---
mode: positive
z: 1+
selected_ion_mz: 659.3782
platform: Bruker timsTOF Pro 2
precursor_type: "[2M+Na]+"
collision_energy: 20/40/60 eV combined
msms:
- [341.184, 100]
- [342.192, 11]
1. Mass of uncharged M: 318.1943
2. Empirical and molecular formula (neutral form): C18H26N2O3
